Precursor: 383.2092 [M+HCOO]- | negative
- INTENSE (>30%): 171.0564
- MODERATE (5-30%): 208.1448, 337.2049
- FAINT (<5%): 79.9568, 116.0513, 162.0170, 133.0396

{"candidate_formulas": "C20H26N4O (+1.0 ppm), C17H27FN4O2 (-2.4 ppm), C16H34O5S (-5.0 ppm), C14H28F2N4O3 (-5.8 ppm), C14H31ClN4O3 (+7.5 ppm); 26 CHNOPSFCl formulas within 10 ppm", "formula": "C20H26N4O", "precursor_ion": "C21H27N4O3-", "fragments": "337.2049 C20H25N4O-, 208.1448 C11H18N3O-, 171.0564 C10H7N2O-, 116.0513 C8H6N-", "smiles": "C1C2CN(C(=O)NCc3cc4ccccc4[nH]3)CC2C2CCCCN12", "instrument": "Bruker timsTOF Pro 2", "collision_energy": "40 eV", "ccs": "199.8"}
